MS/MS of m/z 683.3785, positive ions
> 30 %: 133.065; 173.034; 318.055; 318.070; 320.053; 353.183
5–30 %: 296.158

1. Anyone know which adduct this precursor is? [2M+Na]+
2. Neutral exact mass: 330.1943
3. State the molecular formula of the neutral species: C19H26N2O3
4. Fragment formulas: 353.183 C19H26N2NaO3+; 133.065 C9H9O+
5. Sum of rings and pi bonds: 8
6. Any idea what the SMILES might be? C=CC1OCCC1CNC(=O)NC1(c2cccc(OC)c2)CCC1
7. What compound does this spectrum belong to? rac-1-{[(2R,3R)-2-ethenyloxolan-3-yl]methyl}-3-[1-(3-methoxyphenyl)cyclobutyl]urea
8. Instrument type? Bruker timsTOF Pro 2
9. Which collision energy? 60 eV
10. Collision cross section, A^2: 248.1
